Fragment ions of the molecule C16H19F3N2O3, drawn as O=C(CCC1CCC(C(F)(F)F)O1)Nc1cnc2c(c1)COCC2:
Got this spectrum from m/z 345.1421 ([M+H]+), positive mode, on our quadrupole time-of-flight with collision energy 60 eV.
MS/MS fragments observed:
large: 121.077 [C7H9N2+],151.087 | medium: 94.066,122.061 [C7H8NO+],147.056 | small: 104.050,315.133 [C15H18F3N2O2+],93.058 [C6H7N+],77.039,93.045 [C5H5N2+],177.067,133.077
Ion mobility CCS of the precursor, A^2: 173.8
